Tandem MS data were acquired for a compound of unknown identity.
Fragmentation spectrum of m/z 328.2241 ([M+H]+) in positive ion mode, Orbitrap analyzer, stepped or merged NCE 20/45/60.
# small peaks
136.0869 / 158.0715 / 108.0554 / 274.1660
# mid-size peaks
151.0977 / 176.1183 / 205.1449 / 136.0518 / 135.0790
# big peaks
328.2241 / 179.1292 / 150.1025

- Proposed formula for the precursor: C17H26N7+
- Formula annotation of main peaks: 205.1449 C11H17N4+; 179.1292 C9H15N4+; 176.1183 C10H14N3+; 158.0715 C9H8N3+; 151.0977 C7H11N4+; 150.1025 C8H12N3+; 136.0869 C7H10N3+; 135.0790 C7H9N3+
- Which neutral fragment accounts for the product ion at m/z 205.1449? C6H9N3
- Elemental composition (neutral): C17H25N7
- How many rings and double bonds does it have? 9
- Functional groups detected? aniline nitrogen; piperazine; pyrimidine
- Give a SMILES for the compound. CCNc1cc(C)nc(N2CCN(c3ncc(CC)cn3)CC2)n1
